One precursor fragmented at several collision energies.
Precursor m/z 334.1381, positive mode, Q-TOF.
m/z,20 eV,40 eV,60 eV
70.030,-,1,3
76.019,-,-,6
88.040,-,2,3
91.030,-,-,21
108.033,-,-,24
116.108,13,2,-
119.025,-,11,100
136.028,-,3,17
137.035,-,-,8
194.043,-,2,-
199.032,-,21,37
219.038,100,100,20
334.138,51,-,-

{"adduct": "[M+H]+", "fragments": "219.038 C8H6F3N2O2+, 116.108 C6H14NO+", "formula": "C14H18F3N3O3", "smiles": "CCC1COCCN1C(=O)Nc1ccnc(OCC(F)(F)F)c1"}
